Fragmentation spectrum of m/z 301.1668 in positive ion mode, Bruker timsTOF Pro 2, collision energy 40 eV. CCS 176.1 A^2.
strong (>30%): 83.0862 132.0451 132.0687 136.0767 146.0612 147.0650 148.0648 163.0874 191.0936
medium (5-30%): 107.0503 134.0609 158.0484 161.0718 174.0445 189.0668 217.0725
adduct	[M+H]+
formula	C16H20N4O2
smiles	C=C(C)CC(C)C(=O)Nc1cn(-c2cccc(OC)c2)nn1
